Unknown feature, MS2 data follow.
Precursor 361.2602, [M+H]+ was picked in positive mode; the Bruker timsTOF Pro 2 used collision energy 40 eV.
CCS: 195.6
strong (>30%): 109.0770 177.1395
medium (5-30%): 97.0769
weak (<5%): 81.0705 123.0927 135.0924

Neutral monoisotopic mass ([M+H]+): 361.2602 - 1.0073 = 360.2529 Da
17 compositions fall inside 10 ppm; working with C20H32N4O2 (+1.1 ppm; RDBE 7).
Sub-formulas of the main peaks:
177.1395 C11H17N2+, loss of C9H16N2O2
109.0770 C6H9N2+, loss of C14H24N2O2
97.0769 C5H9N2+, loss of C15H24N2O2
Fragment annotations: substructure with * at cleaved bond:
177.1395 *Cc1cn(C)nc1C1CCCCC1
97.0769 *CN1CCN(*)CC1
With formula C20H32N4O2, the structure that explains the spectrum is Cn1cc(CN2CCN(C(=O)C3CCCO3)CC2)c(C2CCCCC2)n1.
